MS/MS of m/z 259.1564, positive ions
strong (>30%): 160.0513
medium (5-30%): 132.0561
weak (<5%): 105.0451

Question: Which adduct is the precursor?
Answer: [M+H]+
Question: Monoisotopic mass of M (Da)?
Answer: 258.1481
Question: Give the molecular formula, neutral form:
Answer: C14H18N4O
Question: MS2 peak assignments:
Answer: 160.0513 C8H6N3O+, 132.0561 C7H6N3+
Question: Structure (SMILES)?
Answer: Cc1ccn2ncc(C(=O)N3C(C)CCC3C)c2n1
Question: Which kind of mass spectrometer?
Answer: Bruker timsTOF Pro 2
Question: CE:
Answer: 40 eV
